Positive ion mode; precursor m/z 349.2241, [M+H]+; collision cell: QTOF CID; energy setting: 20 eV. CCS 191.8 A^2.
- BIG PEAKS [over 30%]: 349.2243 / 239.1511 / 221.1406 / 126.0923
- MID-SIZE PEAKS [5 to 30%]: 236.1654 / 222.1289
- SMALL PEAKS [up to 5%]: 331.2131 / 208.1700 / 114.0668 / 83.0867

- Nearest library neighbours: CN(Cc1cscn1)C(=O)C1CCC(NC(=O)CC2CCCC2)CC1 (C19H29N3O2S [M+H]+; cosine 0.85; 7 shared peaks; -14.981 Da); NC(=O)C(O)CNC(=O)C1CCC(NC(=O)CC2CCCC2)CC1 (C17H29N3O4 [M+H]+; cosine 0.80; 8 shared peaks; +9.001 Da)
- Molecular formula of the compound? C18H28N4O3
- Ion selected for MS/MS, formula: C18H29N4O3+
- What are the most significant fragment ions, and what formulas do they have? 239.1511 C11H19N4O2+; 236.1654 C14H22NO2+; 221.1406 C11H17N4O+; 126.0923 C7H12NO+; 114.0668 C4H8N3O+
- What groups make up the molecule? amide
- Structure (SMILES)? Cc1nc(CNC(=O)C2CCC(NC(=O)CC3CCCC3)CC2)no1
